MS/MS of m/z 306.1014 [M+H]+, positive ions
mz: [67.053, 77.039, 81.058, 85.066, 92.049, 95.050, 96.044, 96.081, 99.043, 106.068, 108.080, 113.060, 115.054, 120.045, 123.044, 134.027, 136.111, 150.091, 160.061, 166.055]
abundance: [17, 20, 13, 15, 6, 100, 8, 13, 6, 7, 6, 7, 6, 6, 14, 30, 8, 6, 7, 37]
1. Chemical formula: C12H19NO6S
2. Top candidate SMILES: COC1CS(=O)(=O)CC1NC(=O)C1(C(=O)O)CC1(C)C
3. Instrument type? Bruker timsTOF Pro 2
4. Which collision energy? 60 eV
5. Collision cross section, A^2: 165.7
